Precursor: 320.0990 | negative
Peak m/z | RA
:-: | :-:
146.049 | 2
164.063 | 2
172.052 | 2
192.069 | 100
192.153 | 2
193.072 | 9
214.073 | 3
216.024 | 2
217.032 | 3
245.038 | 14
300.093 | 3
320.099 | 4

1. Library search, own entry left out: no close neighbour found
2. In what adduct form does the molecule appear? [M-H]-
3. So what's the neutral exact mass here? 321.1060
4. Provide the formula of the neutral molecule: C14H16FN5OS
5. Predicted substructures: amide, thioether, benzene ring, aryl fluoride
6. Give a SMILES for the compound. C=C(C)CSCC(=O)Nc1cc(-n2nnnc2C)ccc1F
7. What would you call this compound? N-[2-fluoro-5-(5-methyl-1H-1,2,3,4-tetrazol-1-yl)phenyl]-2-[(2-methylprop-2-en-1-yl)sulfanyl]acetamide
8. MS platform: Bruker timsTOF Pro 2
9. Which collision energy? 20 eV
10. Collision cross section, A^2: 174.3
